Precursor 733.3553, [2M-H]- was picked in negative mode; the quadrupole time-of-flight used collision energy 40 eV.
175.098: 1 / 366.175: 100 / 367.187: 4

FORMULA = C20H22FN5O
RDBE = 12
SMILES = Cc1nn(C)c(C)c1-c1cc(C(=O)NC2CC(c3ccccc3F)C2)[nH]n1
